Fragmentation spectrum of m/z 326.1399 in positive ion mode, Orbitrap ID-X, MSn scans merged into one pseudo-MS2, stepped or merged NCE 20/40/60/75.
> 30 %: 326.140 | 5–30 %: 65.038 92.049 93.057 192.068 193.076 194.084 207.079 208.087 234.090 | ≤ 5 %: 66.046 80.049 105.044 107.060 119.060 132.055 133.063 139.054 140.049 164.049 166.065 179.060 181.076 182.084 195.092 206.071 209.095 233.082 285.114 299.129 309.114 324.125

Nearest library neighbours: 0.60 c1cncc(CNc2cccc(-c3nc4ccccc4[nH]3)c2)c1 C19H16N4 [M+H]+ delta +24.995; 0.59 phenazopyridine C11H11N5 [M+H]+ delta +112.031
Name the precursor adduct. [M+H]+
Exact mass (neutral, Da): 325.1327
What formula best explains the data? C20H15N5
SMILES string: c1ccc2nc(Nc3cccc(-c4nc5ccccc5[nH]4)c3)[nH]c2c1
